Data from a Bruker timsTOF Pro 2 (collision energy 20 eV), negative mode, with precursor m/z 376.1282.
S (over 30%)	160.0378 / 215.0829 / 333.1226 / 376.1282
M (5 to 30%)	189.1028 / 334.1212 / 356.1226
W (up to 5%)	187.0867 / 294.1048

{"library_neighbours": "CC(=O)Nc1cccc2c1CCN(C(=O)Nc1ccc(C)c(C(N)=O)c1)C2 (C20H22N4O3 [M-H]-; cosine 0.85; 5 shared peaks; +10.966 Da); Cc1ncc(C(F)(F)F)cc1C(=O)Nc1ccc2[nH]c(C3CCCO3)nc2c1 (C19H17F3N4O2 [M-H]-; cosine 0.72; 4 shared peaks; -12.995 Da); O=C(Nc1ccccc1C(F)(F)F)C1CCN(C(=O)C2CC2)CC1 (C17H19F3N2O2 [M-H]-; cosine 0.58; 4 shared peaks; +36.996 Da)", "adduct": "[M-H]-", "candidate_formulas": "C21H22ClF2NO (-0.9 ppm), C19H18F3N3O2 (+1.0 ppm), C17H15N9O2 (+1.6 ppm), C17H23F3NO3P (-3.4 ppm); 104 CHNOPSFCl formulas within 10 ppm", "formula": "C19H18F3N3O2", "smiles": "CC(=O)Nc1cccc2c1CCN(C(=O)Nc1ccc(C(F)(F)F)cc1)C2"}
